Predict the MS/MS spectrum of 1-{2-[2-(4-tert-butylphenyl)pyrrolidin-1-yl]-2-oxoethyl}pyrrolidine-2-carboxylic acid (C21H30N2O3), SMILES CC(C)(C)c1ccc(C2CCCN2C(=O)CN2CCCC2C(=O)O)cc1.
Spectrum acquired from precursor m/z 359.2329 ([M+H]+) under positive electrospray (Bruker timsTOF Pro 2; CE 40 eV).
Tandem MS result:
# big peaks (30-100%)
100.076 128.071 313.228
# mid-size peaks (5-30%)
70.066 82.066 84.081
# small peaks (0-5%)
187.149 204.176
CCS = 191.8
